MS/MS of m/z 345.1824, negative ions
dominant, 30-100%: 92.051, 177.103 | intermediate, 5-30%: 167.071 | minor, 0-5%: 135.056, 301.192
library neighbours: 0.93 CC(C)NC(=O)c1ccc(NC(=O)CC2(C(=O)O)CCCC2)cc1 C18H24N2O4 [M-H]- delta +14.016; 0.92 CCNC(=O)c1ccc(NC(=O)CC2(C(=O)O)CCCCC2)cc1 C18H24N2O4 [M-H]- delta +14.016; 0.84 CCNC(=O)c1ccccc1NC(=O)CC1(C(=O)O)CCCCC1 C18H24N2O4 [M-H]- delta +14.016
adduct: [M-H]-
formula: C19H26N2O4
precursor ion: C19H25N2O4-
smiles: O=C(O)C1(CC(=O)Nc2ccc(C(=O)NC(C)C)cc2)CCCCC1
instrument: Bruker timsTOF Pro 2
collision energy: 40 eV
ccs: 195.9
